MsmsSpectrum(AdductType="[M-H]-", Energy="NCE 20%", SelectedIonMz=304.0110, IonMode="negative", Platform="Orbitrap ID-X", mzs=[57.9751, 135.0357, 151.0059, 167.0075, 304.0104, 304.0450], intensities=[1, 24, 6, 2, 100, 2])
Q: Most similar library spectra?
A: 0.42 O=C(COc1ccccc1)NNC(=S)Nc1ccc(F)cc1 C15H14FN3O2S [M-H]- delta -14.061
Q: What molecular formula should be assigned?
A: C14H9ClFN3S
Q: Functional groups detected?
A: aniline nitrogen; benzene ring; aryl fluoride; aryl chloride
Q: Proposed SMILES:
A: c1cc(Cl)ccc1-c1nnc(Nc2ccc(F)cc2)s1
